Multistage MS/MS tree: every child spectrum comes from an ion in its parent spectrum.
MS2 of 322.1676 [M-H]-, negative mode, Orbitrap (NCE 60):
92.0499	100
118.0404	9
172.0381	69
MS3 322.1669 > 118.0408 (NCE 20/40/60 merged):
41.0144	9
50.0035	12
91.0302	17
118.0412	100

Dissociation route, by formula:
C18H20N5O- -(C12H16N2O)-> C6H4N3-
Identify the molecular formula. C18H21N5O
Identify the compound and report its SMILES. CC(C)CC(NC(=O)Nc1ccccc1)c1nnc2ccccn12
